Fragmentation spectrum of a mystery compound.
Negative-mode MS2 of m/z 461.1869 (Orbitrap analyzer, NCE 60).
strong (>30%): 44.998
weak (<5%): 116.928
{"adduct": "[M+HCOO]-", "formula": "C21H28N4O3S", "name": "2-(1-{[1-(PROPAN-2-YL)-1H-IMIDAZOL-4-YL]SULFONYL}PIPERIDINE-4-CARBONYL)-1,2,3,4-TETRAHYDROISOQUINOLINE", "smiles": "CC(C)n1cnc(S(=O)(=O)N2CCC(C(=O)N3CCc4ccccc4C3)CC2)c1"}
